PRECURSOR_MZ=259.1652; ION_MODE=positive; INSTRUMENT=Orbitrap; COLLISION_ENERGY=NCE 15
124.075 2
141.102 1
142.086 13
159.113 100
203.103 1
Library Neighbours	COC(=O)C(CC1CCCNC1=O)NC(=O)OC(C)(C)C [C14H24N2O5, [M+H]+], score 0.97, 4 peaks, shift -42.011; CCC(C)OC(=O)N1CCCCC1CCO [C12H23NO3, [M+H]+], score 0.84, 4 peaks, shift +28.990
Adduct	[M+H]+
Candidate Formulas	C12H22N2O4 (-0.1 ppm)
Formula	C12H22N2O4
Neutral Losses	C5H8O2 (a Boc group, as isobutene + CO2) to 159.113
Groups	lactam; alcohol; carbamate
Smiles	C(C)(C)(C)OC(=O)NC(CO)CC1CCNC1=O
